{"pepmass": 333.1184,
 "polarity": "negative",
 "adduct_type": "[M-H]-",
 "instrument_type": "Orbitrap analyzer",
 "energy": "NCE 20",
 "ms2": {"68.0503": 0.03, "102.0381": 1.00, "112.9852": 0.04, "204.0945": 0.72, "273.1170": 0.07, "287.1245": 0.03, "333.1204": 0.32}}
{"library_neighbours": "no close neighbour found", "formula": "C16H19FN4OS", "smiles": "Cc1cc(C)n(-c2ccc(NC(=O)N3CCSCC3)cc2F)n1"}
